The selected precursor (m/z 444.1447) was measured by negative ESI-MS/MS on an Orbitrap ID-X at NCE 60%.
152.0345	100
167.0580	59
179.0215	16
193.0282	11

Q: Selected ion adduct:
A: [M-H]-
Q: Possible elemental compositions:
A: C21H24ClN5O4 (+0.7 ppm), C19H25F6NO2S (+2.2 ppm), C15H25F6NO7 (-3.5 ppm); 101 CHNOPSFCl formulas within 5 ppm
Q: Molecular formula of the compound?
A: C21H24ClN5O4
Q: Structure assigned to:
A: 1-{6-CHLORO-[1,2,4]TRIAZOLO[4,3-A]PYRIDIN-3-YL}-N-(3,4,5-TRIMETHOXYPHENYL)PIPERIDINE-3-CARBOXAMIDE
Q: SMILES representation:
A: COc1cc(NC(=O)C2CCCN(c3nnc4ccc(Cl)cn34)C2)cc(OC)c1OC
